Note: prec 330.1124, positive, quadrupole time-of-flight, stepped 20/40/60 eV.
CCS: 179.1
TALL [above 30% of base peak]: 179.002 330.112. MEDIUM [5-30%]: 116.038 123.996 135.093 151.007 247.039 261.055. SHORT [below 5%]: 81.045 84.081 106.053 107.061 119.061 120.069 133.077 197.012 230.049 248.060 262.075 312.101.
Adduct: [M+H]+
Precursor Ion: C16H17ClN5O+
Fragments: 179.002 C8H4ClN2O+; 151.007 C7H4ClN2+; 107.061 C6H7N2+
Diagnostic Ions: 84.081 = tetrahydropyridinium (piperidine type)
Formula: C16H16ClN5O
Smiles: C1CCC(c2ncc[nH]2)N(C(=O)c2cc3cc(Cl)ccn3n2)C1
